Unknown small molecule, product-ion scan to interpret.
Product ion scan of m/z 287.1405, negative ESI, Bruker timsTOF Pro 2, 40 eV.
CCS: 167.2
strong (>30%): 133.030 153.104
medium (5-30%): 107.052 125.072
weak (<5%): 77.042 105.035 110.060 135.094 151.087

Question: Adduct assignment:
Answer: [M-H]-
Question: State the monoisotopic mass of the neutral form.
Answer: 288.1474
Question: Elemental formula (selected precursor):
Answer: C16H19N2O3-
Question: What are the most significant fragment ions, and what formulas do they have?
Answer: 153.104 C8H13N2O-, 133.030 C8H5O2-, 125.072 C6H9N2O-, 107.052 C7H7O-, 105.035 C7H5O-
Question: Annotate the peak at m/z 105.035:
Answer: C7H5O-
Question: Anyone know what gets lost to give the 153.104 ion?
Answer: C8H6O2
Question: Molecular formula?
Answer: C16H20N2O3
Question: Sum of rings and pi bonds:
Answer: 8
Question: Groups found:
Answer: amide, phenol, benzene ring, pyrrolidine
Question: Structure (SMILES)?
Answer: C1(C(=O)NC2CC2)CCCN1C(=O)Cc1ccccc1O
